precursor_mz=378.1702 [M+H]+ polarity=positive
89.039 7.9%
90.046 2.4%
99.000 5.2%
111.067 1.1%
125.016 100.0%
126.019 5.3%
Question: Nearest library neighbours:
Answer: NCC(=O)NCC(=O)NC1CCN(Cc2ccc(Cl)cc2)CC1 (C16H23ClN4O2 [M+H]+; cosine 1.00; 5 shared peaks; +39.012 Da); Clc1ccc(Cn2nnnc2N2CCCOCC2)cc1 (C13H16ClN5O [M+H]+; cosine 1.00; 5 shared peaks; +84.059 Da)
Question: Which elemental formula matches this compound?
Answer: C18H24ClN5O2
Question: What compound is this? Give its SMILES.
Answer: CCC1CN(c2nnc(C(=O)NCc3ccc(Cl)cc3)n2CC)CCO1
Question: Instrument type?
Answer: Bruker timsTOF Pro 2
Question: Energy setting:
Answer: 60 eV
Question: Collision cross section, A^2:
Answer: 200.2
